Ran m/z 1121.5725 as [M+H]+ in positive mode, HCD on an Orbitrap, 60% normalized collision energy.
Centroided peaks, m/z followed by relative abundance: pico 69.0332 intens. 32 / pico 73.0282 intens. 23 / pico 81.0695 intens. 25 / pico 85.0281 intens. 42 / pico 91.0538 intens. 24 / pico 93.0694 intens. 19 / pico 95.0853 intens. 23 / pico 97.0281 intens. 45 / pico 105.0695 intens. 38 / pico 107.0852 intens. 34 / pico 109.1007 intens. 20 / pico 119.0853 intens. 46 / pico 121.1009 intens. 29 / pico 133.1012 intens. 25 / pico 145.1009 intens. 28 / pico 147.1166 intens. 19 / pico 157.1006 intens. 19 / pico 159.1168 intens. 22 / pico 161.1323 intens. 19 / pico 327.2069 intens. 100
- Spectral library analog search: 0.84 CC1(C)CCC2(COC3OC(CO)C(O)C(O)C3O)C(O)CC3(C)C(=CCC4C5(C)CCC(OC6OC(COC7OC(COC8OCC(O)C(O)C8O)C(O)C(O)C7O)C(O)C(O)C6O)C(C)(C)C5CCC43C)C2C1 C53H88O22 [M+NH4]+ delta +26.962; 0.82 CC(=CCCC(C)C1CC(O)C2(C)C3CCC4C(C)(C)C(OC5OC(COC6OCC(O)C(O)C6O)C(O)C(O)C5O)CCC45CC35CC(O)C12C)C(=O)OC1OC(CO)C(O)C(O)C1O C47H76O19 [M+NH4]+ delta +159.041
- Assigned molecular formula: C54H88O24
- Annotate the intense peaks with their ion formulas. 105.0695 C8H9+, 97.0281 C5H5O2+, 85.0281 C4H5O2+
- Which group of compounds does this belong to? Prenol lipids / Triterpenoids
- NP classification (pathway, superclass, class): Terpenoids; Triterpenoids; Oleanane triterpenoids
- SMILES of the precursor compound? CC(=O)OC1CC(C)(C)CC2C13COC21CCC2C4(C)CCC(OC5OCC(OC6OC(CO)C(O)C(O)C6OC6OCC(O)C(O)C6O)C(O)C5OC5OC(CO)C(O)C(O)C5O)C(C)(CO)C4CCC2(C)C1(C)CC3O
- What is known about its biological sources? Anagallis arvensis
